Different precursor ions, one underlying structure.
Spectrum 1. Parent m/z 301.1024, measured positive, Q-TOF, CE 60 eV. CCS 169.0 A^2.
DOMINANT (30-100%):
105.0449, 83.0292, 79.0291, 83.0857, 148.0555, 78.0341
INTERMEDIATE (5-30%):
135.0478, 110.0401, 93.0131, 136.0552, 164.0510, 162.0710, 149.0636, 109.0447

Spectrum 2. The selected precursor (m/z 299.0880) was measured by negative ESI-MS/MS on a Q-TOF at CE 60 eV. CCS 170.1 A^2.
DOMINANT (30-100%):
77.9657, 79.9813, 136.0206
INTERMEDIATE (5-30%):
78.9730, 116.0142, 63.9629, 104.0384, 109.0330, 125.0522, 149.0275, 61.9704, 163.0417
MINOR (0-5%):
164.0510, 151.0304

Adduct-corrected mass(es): 300.0951 from 301.1024 as [M+H]+, 300.0953 from 299.0880 as [M-H]-.
- Chemical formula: C13H17FN2O3S
- Annotate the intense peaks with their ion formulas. from the [M+H]+ precursor, 148.0555 C9H7FN+, 136.0552 C8H7FN+, 110.0401 C6H5FN+, 93.0131 C6H2F+, 83.0857 C6H11+
- Structure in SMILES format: c1(S(N)(=O)=O)cc(NC(=O)C(C)CC(=C)C)ccc1F
